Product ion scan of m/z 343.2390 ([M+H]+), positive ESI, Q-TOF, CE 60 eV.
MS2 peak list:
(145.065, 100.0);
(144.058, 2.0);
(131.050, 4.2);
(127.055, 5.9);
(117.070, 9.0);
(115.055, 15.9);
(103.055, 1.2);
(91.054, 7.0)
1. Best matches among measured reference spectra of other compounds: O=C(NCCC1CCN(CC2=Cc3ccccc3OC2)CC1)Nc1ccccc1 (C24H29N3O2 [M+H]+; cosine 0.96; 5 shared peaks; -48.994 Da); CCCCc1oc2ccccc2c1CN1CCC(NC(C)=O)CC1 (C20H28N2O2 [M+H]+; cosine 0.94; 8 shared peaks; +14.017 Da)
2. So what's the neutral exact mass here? 342.2307
3. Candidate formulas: C18H31FN2O3 (-0.4 ppm), C21H30N2O2 (+2.9 ppm), C16H31ClN6 (+5.4 ppm), C18H31F5 (-8.4 ppm); 20 CHNOPSFCl formulas within 10 ppm
4. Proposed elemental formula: C21H30N2O2
5. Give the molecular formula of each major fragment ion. 145.065 C10H9O+, 117.070 C9H9+, 115.055 C9H7+
6. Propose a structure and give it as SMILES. CCCCc1oc2ccccc2c1CN1CCC(N(C)C(C)=O)CC1
7. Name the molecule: N-{1-[(2-butyl-1-benzofuran-3-yl)methyl]piperidin-4-yl}-N-methylacetamide
